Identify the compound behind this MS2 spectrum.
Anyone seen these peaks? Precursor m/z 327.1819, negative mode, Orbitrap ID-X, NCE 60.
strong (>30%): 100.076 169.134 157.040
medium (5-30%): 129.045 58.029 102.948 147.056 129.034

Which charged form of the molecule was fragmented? [M-H]-
Elemental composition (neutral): C18H24N4O2
What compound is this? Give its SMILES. CCCNC(=O)C1CCCN(C(=O)Cc2ccc3cn[nH]c3c2)C1
Compound: 1-[2-(1H-indazol-6-yl)acetyl]-N-propylpiperidine-3-carboxamide
